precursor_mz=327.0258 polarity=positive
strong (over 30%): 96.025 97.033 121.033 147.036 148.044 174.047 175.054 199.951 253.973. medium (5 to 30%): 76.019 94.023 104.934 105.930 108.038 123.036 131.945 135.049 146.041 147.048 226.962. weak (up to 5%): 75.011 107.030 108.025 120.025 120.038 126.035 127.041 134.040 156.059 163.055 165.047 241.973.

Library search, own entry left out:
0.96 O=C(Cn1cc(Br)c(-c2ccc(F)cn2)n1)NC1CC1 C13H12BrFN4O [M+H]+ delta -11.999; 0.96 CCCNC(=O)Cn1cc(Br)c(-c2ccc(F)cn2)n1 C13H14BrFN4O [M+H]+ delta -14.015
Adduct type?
[M+H]+
Monoisotopic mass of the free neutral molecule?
326.0179
Molecular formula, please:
C12H12BrFN4O
Which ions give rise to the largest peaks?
253.973 C9H6BrFN3+; 241.973 C8H6BrFN3+; 174.047 C9H5FN3+; 147.036 C8H4FN2+; 97.033 C5H4FN+; 96.025 C5H3FN+
Anyone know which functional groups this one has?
amide; pyridine; pyrazole; aryl fluoride; aryl bromide
In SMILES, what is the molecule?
CCNC(=O)Cn1cc(Br)c(-c2ccc(F)cn2)n1
Instrument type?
Bruker timsTOF Pro 2
Collision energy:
60 eV
CCS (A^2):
165.8
